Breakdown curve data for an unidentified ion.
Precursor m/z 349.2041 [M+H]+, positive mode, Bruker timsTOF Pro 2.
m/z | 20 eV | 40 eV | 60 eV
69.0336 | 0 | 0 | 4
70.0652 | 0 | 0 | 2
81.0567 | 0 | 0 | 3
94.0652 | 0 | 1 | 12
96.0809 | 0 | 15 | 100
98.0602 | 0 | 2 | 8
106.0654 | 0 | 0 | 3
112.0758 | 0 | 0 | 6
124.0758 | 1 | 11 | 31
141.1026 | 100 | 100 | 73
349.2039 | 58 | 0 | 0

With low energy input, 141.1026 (C7H13N2O+) is the prominent product ion; with high energy input, 96.0809 (C6H10N+) is.
- Dominant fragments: 141.1026 C7H13N2O+, 124.0758 C7H10NO+, 96.0809 C6H10N+, 94.0652 C6H8N+
- What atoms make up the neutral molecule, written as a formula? C18H25FN4O2
- SMILES: CC(C(=O)N1CCN(c2ccc(F)cc2)CC1)N1CCC(C(N)=O)C1
- What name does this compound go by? 1-{1-[4-(4-fluorophenyl)piperazin-1-yl]-1-oxopropan-2-yl}pyrrolidine-3-carboxamide
